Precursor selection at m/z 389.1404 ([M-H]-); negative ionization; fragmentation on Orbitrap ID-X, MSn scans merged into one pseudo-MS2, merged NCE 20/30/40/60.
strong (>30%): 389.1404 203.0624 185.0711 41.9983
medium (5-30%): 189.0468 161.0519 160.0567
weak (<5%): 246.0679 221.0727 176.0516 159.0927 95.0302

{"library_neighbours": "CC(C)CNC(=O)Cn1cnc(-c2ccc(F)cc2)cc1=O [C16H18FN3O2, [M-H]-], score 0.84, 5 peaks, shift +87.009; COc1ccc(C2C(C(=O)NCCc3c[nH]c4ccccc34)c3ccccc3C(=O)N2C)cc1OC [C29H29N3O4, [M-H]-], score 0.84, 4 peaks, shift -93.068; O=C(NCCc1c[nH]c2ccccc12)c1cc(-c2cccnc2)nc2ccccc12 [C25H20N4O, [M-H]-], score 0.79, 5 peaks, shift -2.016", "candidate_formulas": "C17H27F5S2 (+0.6 ppm), C16H23F5O5 (+2.8 ppm), C22H24F2O2S (+3.0 ppm), C22H19FN4O2 (-3.9 ppm), C13H21F2N8O2P (-4.2 ppm); 63 CHNOPSFCl formulas within 5 ppm", "formula": "C22H19FN4O2", "fragments": "203.0624 C11H8FN2O-, 189.0468 C10H6FN2O-, 185.0711 C11H9N2O-, 161.0519 C9H6FN2-, 95.0302 C6H4F-, 41.9983 CNO-", "rdbe": "15", "smiles": "C(C(=O)NCCc1c[nH]c2ccccc12)n1cnc(-c2ccc(F)cc2)cc1=O"}
